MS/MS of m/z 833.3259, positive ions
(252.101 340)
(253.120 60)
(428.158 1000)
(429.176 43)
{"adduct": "[2M+Na]+", "neutral_mass": "405.1689", "formula": "C23H23N3O4", "name": "{4-oxo-4H-pyrido[1,2-a]pyrimidin-2-yl}methyl 2-oxo-1-[4-(propan-2-yl)phenyl]pyrrolidine-3-carboxylate", "smiles": "CC(C)c1ccc(N2CCC(C(=O)OCc3cc(=O)n4ccccc4n3)C2=O)cc1", "instrument": "Bruker timsTOF Pro 2", "collision_energy": "60 eV", "ccs": "263.1"}
